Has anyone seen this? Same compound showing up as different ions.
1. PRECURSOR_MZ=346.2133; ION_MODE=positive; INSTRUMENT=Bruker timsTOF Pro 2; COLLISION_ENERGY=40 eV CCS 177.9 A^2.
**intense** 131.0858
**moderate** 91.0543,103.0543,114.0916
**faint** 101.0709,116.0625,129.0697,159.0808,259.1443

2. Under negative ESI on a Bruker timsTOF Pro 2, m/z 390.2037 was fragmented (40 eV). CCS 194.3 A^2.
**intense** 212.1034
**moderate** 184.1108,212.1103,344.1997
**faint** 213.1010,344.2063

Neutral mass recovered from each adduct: 345.2060 from 346.2133 as [M+H]+; 345.2055 from 390.2037 as [M+HCOO]-.
Q: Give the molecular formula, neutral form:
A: C19H27N3O3
Q: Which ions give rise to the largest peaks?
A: from the [M+HCOO]- precursor, 344.1997 C19H26N3O3-, 212.1034 C9H14N3O3-, 184.1108 C8H14N3O2-
Q: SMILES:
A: O=C(CNC(=O)C1(c2ccccc2)CCC1)NCCN1CCOCC1
Q: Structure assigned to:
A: N-[2-(morpholin-4-yl)ethyl]-2-[(1-phenylcyclobutyl)formamido]acetamide
